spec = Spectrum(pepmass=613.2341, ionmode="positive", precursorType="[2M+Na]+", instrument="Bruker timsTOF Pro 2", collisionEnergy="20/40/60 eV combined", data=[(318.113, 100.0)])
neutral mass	295.1220
formula	C15H18FNO4
smiles	COc1ccc(CC(=O)NC2(C(=O)O)CCCC2)cc1F
